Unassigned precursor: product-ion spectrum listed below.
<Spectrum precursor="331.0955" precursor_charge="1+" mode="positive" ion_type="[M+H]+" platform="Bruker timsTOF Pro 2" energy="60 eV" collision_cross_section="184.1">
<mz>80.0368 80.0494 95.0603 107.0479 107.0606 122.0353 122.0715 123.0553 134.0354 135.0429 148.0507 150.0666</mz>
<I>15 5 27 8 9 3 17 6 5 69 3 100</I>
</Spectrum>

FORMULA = C16H15ClN4O2
NAME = 2-(5-chloro-2,3-dihydro-1H-indol-1-yl)-N-(2-ethylpyrimidin-5-yl)-2-oxoacetamide
SMILES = CCc1ncc(NC(=O)C(=O)N2CCc3cc(Cl)ccc32)cn1
